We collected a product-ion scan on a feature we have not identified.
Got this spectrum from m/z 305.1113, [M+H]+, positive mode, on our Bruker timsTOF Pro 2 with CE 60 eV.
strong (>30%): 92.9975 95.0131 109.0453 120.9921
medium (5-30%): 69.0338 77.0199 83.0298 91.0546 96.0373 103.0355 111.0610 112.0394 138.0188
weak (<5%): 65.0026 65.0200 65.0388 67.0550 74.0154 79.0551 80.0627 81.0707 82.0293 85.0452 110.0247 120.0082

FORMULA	C13H15F3N2O3
SMILES	NC(=O)c1cc(C(=O)NC2CCCC(C(F)(F)F)C2)co1
NAME	N4-[3-(trifluoromethyl)cyclohexyl]furan-2,4-dicarboxamide
